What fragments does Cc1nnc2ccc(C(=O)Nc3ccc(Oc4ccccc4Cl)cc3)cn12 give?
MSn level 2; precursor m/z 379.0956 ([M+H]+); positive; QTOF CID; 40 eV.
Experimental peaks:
132.0560	28
133.0639	66
160.0508	14
184.0634	26
218.0372	38
284.0470	11
379.0961	100
CCS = 190.5
